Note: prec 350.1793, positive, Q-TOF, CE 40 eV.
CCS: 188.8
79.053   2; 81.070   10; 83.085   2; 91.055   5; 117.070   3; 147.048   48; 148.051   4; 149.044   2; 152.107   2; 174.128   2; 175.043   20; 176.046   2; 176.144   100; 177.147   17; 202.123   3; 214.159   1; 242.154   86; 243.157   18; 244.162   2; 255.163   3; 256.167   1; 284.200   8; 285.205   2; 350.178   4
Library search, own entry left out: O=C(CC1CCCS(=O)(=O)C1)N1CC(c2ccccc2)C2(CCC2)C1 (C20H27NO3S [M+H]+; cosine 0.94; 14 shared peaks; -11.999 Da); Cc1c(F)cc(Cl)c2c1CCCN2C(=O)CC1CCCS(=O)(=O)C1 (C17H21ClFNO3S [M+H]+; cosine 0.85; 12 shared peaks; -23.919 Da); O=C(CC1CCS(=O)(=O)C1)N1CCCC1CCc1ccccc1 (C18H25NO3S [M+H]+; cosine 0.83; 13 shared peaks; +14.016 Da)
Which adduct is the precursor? [M+H]+
Formula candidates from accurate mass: C9H23ClF3N9 (+0.9 ppm), C19H27NO3S (+2.5 ppm), C11H23N7O6 (+3.0 ppm), C17H24FN5S (-4.6 ppm); 39 CHNOPSFCl formulas within 10 ppm
Composition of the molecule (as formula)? C19H27NO3S
Assign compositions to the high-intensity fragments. 284.200 C19H26NO+, 242.154 C16H20NO+, 202.123 C13H16NO+, 176.144 C12H18N+, 175.043 C7H11O3S+, 147.048 C6H11O2S+, 91.055 C7H7+, 81.070 C6H9+
Annotated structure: S1(=O)(=O)CCCC(CC(=O)N2CCC(Cc3ccccc3)CC2)C1
Chemical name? 3-[2-(4-benzylpiperidin-1-yl)-2-oxoethyl]-1lambda6-thiane-1,1-dione
